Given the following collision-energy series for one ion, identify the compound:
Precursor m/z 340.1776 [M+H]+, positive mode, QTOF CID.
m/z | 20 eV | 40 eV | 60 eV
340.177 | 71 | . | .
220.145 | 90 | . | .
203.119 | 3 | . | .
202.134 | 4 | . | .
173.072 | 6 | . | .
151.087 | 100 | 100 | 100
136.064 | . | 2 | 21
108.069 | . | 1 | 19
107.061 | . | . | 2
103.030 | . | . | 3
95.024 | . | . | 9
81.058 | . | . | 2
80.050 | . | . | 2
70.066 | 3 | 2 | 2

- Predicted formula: C18H21N5O2
- Compound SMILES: CC(C)(C)c1cc(C(=O)N2CCC(Oc3ccc(C#N)cn3)C2)[nH]n1
